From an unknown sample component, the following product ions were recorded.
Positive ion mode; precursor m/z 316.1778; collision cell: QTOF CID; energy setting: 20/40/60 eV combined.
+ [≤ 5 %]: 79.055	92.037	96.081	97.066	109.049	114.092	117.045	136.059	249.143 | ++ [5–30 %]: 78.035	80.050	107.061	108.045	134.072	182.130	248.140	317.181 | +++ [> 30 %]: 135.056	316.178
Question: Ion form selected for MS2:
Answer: [M+H]+
Question: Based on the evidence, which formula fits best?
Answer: C16H21N5O2
Question: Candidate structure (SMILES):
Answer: CNc1ncccc1C(=O)NC1CC(Cn2ccnc2)CC1O
